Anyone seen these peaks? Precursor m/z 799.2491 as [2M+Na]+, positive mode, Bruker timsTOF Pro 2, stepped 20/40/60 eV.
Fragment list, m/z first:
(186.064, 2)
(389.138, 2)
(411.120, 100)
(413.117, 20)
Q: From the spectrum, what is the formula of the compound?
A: C19H21ClN4O3
Q: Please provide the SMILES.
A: CCC(CNC(=O)c1cc(Cn2cc(C)cn2)on1)Oc1ccccc1Cl
